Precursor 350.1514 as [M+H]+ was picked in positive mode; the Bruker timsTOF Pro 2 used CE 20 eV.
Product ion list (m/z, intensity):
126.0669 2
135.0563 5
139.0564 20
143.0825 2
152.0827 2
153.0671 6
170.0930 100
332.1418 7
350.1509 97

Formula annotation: C17H20FN3O4. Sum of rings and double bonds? 9. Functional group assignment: amide; methoxy; benzene ring; pyrazole; aryl fluoride. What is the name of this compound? 3-(3-fluoro-4-methoxyphenyl)-N-[(3S,4S)-4-(1H-pyrazol-4-yloxy)oxolan-3-yl]propanamide. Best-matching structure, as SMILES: COc1ccc(CCC(=O)NC2COCC2Oc2cn[nH]c2)cc1F.
